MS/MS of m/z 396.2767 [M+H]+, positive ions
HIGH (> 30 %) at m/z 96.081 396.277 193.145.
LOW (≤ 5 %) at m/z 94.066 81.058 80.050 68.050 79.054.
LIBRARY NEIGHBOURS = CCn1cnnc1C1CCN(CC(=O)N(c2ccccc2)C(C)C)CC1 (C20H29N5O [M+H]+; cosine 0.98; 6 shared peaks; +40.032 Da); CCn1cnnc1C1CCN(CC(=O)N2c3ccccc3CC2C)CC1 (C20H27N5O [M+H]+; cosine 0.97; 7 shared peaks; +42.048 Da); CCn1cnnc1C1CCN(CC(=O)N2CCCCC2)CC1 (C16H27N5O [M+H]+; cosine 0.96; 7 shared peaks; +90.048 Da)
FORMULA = C23H33N5O
PRECURSOR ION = C23H34N5O+
SMILES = CCn1cnnc1C1CCN(CC(=O)N2CCC(Cc3ccccc3)CC2)CC1
INSTRUMENT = Bruker timsTOF Pro 2
COLLISION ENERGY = 20/40/60 eV combined
CCS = 208.2
